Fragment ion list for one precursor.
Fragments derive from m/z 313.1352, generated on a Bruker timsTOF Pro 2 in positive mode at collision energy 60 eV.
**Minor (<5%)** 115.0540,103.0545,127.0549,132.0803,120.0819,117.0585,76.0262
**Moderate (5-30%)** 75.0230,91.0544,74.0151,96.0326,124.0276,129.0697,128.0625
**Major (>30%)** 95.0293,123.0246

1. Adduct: [M+H]+
2. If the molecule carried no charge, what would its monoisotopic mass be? 312.1274
3. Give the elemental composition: C18H17FN2O2
4. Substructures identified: amide; lactam; benzene ring; aryl fluoride
5. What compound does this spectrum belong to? rac-2-fluoro-N-[(2R,3S)-6-oxo-2-phenylpiperidin-3-yl]benzamide
6. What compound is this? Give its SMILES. O=C1CCC(NC(=O)c2ccccc2F)C(c2ccccc2)N1
